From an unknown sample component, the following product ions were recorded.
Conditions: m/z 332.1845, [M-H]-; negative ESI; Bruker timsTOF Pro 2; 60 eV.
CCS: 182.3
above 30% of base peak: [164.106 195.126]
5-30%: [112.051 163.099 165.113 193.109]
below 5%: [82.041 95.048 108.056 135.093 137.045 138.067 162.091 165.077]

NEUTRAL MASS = 333.1913
PRECURSOR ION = C15H22N7O2-
FRAGMENTS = 195.126 C9H15N4O-; 165.113 C8H13N4-; 163.099 C8H11N4-
FORMULA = C15H23N7O2
RDBE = 8
GROUPS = methoxy, urea, piperidine, pyrazole
SMILES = COCc1nc(C2CCCCN2C(=O)NCc2ccnn2C)n[nH]1
